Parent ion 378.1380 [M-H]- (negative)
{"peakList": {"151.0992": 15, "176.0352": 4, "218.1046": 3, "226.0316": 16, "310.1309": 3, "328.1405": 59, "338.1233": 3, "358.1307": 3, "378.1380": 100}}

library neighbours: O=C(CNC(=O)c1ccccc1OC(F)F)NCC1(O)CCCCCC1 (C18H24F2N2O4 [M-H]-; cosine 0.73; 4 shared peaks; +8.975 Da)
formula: C17H19F2N5O3
fragments: 328.1405 C16H18N5O3-, 226.0316 C10H6F2NO3-, 218.1046 C10H12N5O-, 176.0352 C9H6NO3-, 151.0992 C7H11N4-
groups: amide, benzene ring, piperidine
smiles: c1nc(C2CCCCN2C(=O)CNC(=O)c2ccccc2OC(F)F)n[nH]1
instrument: Bruker timsTOF Pro 2
collision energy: 20 eV
ccs: 190.3
